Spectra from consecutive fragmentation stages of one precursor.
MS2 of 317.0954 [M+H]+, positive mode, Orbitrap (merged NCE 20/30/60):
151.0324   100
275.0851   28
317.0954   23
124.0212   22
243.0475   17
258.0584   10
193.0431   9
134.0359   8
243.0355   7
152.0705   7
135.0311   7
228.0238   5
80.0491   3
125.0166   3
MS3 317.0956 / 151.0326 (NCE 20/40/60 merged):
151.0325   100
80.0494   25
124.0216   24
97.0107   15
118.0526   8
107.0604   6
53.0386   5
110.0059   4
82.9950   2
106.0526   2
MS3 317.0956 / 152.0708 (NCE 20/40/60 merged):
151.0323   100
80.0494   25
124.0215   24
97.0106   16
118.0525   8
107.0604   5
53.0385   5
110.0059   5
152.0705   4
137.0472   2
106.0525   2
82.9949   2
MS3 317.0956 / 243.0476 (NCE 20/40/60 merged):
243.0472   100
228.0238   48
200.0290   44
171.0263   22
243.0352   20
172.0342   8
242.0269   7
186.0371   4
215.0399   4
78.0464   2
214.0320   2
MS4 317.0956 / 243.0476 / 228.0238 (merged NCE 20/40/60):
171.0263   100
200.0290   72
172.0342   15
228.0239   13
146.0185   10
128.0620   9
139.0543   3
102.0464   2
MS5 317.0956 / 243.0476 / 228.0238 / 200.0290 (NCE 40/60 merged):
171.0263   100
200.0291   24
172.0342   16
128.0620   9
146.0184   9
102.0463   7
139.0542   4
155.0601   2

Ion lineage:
C16H17N2O3S+, minus C9H10O3 gives C7H7N2S+
C16H17N2O3S+, minus C8H7NOS gives C8H10NO2+
C16H17N2O3S+, minus C2H6N2O gives C14H11O2S+, minus CH3 gives C13H8O2S+, minus CO gives C12H8OS+
Q: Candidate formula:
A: C16H16N2O3S
Q: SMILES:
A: COc1ccc(C2CC(c3ccsc3)=NN2C(C)=O)cc1O
